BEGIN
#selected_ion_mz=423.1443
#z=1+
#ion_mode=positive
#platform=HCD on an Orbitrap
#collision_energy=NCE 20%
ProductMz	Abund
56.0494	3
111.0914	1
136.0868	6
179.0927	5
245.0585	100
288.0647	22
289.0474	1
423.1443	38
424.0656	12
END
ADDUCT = [M+H]+
CANDIDATE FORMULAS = C20H19ClN8O (0.0 ppm), C24H22O7 (+1.1 ppm), C10H16F6N10O2 (+2.0 ppm); 110 CHNOPSFCl formulas within 5 ppm
FORMULA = C20H19ClN8O
SMILES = Cc1nn(C)c(C)c1C=NNC(=O)c1nc2nc(-c3ccc(Cl)cc3)cc(C)n2n1
